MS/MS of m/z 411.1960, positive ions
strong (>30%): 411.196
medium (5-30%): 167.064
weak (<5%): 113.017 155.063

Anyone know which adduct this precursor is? [M+H]+. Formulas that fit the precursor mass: C21H26N6OS (-0.4 ppm), C20H28ClFN4O2 (+0.6 ppm), C20H36ClFOS2 (+1.7 ppm), C18H32F2N2O2S2 (+3.4 ppm), C22H27N4O2P (+3.8 ppm); 62 CHNOPSFCl formulas within 5 ppm. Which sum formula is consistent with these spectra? C21H26N6OS. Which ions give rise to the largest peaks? 167.064 C8H11N2S+; 113.017 C4H5N2S+. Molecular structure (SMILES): Cc1nc(C(=O)NC2CCN(c3nccs3)CC2)nn1-c1ccccc1C(C)C. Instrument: Orbitrap ID-X. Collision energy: NCE 20.
